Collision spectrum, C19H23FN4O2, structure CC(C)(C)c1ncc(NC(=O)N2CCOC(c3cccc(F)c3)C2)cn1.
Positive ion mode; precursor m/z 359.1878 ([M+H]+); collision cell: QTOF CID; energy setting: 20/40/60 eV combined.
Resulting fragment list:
strong (>30%): 178.098 359.189
medium (5-30%): 148.051 163.074
weak (<5%): 122.036 135.045 137.071 162.067 182.098
